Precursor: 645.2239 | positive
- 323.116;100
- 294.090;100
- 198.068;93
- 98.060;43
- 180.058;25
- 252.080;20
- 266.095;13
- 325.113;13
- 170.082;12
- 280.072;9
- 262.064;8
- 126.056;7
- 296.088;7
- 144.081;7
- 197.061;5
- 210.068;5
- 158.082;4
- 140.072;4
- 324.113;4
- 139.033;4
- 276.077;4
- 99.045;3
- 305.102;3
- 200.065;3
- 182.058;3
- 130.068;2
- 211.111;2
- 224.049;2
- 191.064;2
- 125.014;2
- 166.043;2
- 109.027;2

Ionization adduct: [2M+H]+. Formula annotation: C16H19ClN2O3. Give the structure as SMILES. O=C1CCC(C(=O)N2CCOC(c3ccc(Cl)cc3)C2)CN1. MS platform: Bruker timsTOF Pro 2. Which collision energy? 60 eV. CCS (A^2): 243.1.
